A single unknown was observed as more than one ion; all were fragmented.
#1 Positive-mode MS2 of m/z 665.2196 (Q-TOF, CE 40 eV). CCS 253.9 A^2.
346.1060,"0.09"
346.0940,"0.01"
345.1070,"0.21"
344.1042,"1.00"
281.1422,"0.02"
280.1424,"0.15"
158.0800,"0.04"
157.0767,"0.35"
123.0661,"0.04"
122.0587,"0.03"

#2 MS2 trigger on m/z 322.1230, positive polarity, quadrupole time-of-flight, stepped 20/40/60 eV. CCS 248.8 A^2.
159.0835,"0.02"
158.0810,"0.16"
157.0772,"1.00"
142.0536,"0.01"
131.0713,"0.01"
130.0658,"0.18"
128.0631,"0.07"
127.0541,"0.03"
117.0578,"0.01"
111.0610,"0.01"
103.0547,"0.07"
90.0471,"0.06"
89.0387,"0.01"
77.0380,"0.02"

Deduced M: 321.1152 from 665.2196 as [2M+Na]+; 321.1157 from 322.1230 as [M+H]+.
FORMULA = C15H19N3O3S
FRAGMENTS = from the [M+H]+ precursor, 157.0772 C10H9N2+, 90.0471 C7H6+
NAME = N,N-dimethyl-2-{[4-(1H-pyrazol-1-yl)phenyl]methanesulfonyl}propanamide
SMILES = CC(C(=O)N(C)C)S(=O)(=O)Cc1ccc(-n2cccn2)cc1
